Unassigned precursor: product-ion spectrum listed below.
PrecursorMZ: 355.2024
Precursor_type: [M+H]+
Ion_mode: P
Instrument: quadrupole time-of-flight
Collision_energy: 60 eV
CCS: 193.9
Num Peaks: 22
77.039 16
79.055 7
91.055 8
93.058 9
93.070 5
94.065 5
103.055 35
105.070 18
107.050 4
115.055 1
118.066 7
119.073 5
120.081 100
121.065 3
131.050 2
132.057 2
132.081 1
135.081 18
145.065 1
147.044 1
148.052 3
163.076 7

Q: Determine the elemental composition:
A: C21H26N2O3
Q: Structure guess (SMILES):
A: COc1ccc2c(c1)CC(C(=O)Nc1ccc(CCN(C)C)cc1)CO2
